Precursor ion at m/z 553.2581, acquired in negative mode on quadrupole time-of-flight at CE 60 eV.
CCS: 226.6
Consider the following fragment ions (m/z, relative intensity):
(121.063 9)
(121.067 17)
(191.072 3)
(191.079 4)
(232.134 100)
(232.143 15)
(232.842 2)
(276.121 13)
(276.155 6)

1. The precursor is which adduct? [2M-H]-
2. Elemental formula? C15H19NO4
3. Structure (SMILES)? COCc1ccc(C(=O)N2CCCC(C(=O)O)C2)cc1
